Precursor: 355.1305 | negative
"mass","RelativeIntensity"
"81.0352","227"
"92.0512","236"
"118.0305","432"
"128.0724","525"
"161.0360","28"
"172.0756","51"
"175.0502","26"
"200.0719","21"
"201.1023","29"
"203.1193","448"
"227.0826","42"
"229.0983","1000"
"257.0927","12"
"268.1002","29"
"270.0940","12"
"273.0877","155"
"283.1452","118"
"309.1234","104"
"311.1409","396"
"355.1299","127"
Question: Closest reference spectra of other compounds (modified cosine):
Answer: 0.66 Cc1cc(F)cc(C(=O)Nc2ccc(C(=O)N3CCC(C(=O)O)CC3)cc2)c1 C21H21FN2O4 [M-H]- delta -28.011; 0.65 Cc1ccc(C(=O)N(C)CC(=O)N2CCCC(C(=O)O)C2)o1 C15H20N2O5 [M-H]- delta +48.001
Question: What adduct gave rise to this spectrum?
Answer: [M-H]-
Question: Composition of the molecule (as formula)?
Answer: C19H20N2O5
Question: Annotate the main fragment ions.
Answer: 229.0983 C13H13N2O2-; 203.1193 C12H15N2O-; 128.0724 C6H10NO2-
Question: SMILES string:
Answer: Cc1ccc(C(=O)Nc2ccc(C(=O)N3CCC(C(=O)O)CC3)cc2)o1
Question: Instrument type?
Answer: Bruker timsTOF Pro 2
Question: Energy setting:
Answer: 40 eV
Question: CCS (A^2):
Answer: 205.0
